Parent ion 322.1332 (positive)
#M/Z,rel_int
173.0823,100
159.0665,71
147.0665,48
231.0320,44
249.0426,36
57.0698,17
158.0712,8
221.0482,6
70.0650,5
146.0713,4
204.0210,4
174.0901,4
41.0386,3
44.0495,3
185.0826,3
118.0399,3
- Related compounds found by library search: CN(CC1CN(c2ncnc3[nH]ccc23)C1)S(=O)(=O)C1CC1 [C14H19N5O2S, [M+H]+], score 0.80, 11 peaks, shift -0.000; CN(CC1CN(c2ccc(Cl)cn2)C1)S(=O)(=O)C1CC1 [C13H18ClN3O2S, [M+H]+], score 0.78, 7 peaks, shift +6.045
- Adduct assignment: [M+H]+
- Monoisotopic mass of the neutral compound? 321.1259
- Formulas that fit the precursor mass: C14H19N5O2S (-0.1 ppm), C9H20ClN9S (+2.6 ppm), C16H20ClN3O2 (+4.7 ppm); 22 CHNOPSFCl formulas within 5 ppm
- Neutral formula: C14H19N5O2S
- Precursor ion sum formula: C14H20N5O2S+
- Assigned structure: CN(CC1CN(c2ccc3nccn3n2)C1)S(=O)(=O)C1CC1
- Which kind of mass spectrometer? Orbitrap ID-X
- Collision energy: NCE 60
